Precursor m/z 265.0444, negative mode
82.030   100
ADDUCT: [M-H]-
NEUTRAL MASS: 266.0514
CANDIDATE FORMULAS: C9H9F3N2O4 (+0.9 ppm), C7H14F3O5P (-5.3 ppm), C17H11ClO (+6.9 ppm), C11H10N2O6 (-8.3 ppm), C7H6F4N6O (-8.4 ppm); 39 CHNOPSFCl formulas within 10 ppm
FORMULA: C9H9F3N2O4
SMILES: Cc1cc(C(=O)NC(CC(=O)O)C(F)(F)F)no1
INSTRUMENT: Bruker timsTOF Pro 2
COLLISION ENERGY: 40 eV
CCS: 152.5
